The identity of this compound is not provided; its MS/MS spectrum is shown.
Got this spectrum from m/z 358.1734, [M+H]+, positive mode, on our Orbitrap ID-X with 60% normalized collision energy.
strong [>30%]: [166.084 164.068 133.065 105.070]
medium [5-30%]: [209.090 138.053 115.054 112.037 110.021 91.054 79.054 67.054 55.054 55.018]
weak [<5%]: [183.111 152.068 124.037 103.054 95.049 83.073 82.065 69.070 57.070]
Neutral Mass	357.1664
Precursor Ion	C17H23F3N3O2+
Fragments	166.084 C7H11F3N+, 164.068 C7H9F3N+, 133.065 C9H9O+
Diagnostic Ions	91.054 = benzyl/tropylium
Formula	C17H22F3N3O2
Rdbe	7
Groups	alcohol, tertiary amine, urea, benzene ring, pyrrolidine, trifluoromethyl
Smiles	c12ccccc1C(NC(=O)NCC1CCN(CC(F)(F)F)C1)C(O)C2
